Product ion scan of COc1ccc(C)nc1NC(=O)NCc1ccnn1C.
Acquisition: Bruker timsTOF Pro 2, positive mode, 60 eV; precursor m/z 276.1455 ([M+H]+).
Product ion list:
68.0494	4
92.0496	11
94.0521	2
95.0605	100
123.0554	8
124.0636	26
150.0437	4
